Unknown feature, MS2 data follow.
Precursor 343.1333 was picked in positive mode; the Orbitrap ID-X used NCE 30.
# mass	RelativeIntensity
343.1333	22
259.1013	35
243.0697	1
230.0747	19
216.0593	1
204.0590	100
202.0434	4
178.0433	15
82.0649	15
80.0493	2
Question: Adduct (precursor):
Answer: [M+H]+
Question: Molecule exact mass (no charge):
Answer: 342.1263
Question: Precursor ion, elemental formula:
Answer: C16H19N6OS+
Question: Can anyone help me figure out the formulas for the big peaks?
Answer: 259.1013 C13H15N4S+, 230.0747 C12H12N3S+, 204.0590 C10H10N3S+, 178.0433 C8H8N3S+, 82.0649 C5H8N+
Question: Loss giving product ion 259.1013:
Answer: C3H4N2O
Question: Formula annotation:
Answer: C16H18N6OS
Question: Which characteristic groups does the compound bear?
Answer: tertiary amine; aniline nitrogen; piperazine; thiophene
Question: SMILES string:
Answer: Cc1nc(CN2CCN(c3ccc(-c4cccs4)nn3)CC2)no1
